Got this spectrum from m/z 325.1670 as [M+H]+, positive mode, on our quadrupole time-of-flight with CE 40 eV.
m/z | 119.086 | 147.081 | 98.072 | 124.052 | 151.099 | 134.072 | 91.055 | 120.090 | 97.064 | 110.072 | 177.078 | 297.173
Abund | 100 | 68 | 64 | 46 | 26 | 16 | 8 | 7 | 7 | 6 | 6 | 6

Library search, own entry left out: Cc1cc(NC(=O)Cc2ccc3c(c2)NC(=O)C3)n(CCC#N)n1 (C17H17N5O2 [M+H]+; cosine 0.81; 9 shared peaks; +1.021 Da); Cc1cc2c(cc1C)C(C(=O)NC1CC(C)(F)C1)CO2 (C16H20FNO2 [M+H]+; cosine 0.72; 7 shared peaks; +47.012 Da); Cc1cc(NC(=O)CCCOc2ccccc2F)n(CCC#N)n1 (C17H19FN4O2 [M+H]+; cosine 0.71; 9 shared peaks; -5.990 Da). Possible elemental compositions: C13H23F3N4S (+0.5 ppm), C18H20N4O2 (+3.4 ppm), C10H21F5N4O2 (+3.9 ppm); 32 CHNOPSFCl formulas within 10 ppm. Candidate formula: C18H20N4O2. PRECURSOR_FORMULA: C18H21N4O2+. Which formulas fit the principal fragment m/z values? 147.081 C10H11O+; 119.086 C9H11+; 98.072 C4H8N3+. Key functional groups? amide; nitrile; benzene ring; pyrazole. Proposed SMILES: Cc1cc(NC(=O)C2Cc3cc(C)c(C)cc3O2)n(CCC#N)n1.
